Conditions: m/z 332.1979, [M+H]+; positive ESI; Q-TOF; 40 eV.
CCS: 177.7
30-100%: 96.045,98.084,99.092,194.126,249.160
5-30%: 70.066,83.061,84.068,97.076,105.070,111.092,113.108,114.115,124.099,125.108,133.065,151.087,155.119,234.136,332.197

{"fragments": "99.092 C5H11N2+, 98.084 C5H10N2+, 96.045 C5H6NO+", "formula": "C18H25N3O3", "smiles": "Cc1cc(CN2CCN(CC(O)COc3ccccc3)CC2)on1"}
